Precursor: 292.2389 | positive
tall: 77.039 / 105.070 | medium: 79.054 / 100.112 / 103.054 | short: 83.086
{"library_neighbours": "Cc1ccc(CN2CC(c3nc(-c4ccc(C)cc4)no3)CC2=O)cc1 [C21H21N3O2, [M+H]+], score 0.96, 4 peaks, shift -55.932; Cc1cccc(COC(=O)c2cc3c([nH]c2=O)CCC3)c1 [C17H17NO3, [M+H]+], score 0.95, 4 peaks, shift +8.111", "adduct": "[M+H]+", "neutral_mass": "291.2311", "candidate_formulas": "C17H29N3O (+1.9 ppm), C14H30FN3O2 (-2.0 ppm), C10H26FN9 (+7.2 ppm), C14H33N3OS (-9.6 ppm); 6 CHNOPSFCl formulas within 10 ppm", "formula": "C17H29N3O", "precursor_ion": "C17H30N3O+", "fragments": "105.070 C8H9+; 103.054 C8H7+; 100.112 C6H14N+; 79.054 C6H7+; 77.039 C6H5+", "smiles": "CCC(CC)(CNC(=O)NCc1ccc(C)cc1)N(C)C", "instrument": "Bruker timsTOF Pro 2", "collision_energy": "60 eV", "ccs": "171.1"}
